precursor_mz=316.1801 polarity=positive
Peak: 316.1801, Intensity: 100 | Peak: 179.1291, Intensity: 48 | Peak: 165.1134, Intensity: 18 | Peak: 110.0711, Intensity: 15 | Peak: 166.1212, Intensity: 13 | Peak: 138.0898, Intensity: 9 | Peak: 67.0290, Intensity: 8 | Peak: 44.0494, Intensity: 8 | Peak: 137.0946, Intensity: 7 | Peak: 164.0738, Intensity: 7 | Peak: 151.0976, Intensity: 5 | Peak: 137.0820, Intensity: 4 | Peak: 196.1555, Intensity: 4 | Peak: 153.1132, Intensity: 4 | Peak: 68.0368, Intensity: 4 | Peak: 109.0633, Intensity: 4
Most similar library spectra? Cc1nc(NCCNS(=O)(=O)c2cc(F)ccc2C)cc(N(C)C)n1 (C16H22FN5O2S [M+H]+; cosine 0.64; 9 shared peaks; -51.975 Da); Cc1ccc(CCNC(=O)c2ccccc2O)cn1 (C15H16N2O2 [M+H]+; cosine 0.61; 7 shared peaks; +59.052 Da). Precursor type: [M+H]+. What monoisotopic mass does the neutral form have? 315.1729. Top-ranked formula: C13H25N5O2S. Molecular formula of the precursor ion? C13H26N5O2S+. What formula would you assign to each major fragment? 179.1291 C9H15N4+, 165.1134 C8H13N4+, 110.0711 C5H8N3+. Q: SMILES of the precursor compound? CCCCS(=O)(=O)NCCNc1cc(NCC)nc(C)n1. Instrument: Orbitrap ID-X, MSn scans merged into one pseudo-MS2. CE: stepped or merged NCE 20/40/45/60.
